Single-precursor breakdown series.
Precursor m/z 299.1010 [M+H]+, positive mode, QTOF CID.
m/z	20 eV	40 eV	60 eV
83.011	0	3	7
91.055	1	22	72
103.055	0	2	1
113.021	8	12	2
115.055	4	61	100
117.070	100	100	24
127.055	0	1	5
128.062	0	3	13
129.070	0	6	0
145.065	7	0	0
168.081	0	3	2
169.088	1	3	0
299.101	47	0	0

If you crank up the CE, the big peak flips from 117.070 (C9H9+) to 115.055 (C9H7+).
Main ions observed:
117.070 C9H9+; 115.055 C9H7+; 113.021 C3H4F3O+; 91.055 C7H7+
Give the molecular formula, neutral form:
C14H13F3N2O2
Which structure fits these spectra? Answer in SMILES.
FC(F)(F)COCc1noc(C2(c3ccccc3)CC2)n1
